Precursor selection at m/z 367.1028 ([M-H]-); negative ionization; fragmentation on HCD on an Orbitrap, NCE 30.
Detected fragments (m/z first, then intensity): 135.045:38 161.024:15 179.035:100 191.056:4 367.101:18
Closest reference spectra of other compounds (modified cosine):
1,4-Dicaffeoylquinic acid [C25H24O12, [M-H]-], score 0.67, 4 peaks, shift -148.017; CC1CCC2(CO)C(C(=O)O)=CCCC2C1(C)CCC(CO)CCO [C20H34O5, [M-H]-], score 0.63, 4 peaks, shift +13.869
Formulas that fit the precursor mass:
C17H20O9 (-1.8 ppm), C21H18ClFN2O (+2.5 ppm), C14H20F3N2O4P (-3.3 ppm), C10H16F3N8O2P (+4.0 ppm), C18H24O4S2 (-4.1 ppm); 62 CHNOPSFCl formulas within 5 ppm
Proposed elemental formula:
C17H20O9
Into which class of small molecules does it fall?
Organooxygen compounds / Alcohols and polyols
What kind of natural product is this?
Shikimates and Phenylpropanoids > Phenylpropanoids (C6-C3)
Canonical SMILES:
COC(=O)C1(O)CC(O)C(O)C(OC(=O)C=Cc2ccc(O)c(O)c2)C1
Compound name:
Methyl chlorogenate
Reported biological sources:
Sinoadina racemosa, Chimarrhis turbinata and 16 more
